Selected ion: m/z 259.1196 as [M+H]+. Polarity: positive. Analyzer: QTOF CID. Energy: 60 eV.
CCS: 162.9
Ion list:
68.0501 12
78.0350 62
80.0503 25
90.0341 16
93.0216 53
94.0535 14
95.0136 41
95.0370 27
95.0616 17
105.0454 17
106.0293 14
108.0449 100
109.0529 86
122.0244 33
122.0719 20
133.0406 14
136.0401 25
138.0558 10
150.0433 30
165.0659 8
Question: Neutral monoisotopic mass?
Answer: 258.1117
Question: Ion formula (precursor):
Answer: C13H15N4O2+
Question: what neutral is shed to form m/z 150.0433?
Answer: C6H9N2
Question: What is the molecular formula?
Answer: C13H14N4O2
Question: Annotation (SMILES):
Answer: COc1ccc(C(=O)N2CCc3[nH]ncc3C2)cn1
